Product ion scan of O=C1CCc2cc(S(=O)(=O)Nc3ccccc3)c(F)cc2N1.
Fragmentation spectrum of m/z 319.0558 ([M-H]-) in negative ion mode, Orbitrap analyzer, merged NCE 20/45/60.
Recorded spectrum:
Mz 319.0553; height 100
Mz 251.0820; height 51
Mz 92.0501; height 23
Mz 91.0423; height 15
Mz 235.0871; height 10
Mz 144.0449; height 10
Mz 207.0557; height 9
Mz 41.9981; height 6
Mz 299.0491; height 6
Mz 193.0765; height 6
Mz 148.0398; height 4
Mz 233.0715; height 4
